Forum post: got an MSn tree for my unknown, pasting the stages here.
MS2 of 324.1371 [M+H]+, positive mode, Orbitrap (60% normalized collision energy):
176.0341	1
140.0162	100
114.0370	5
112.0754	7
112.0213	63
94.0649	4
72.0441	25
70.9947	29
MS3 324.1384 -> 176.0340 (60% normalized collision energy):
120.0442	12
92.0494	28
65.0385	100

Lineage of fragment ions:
C15H22N3O3S+ -(C6H16N2S)-> C9H6NO3+
1. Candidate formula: C15H21N3O3S
2. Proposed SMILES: Cc1nc(C)c(C(=O)N2C(C(=O)N(C)C)CC3OCCC32)s1
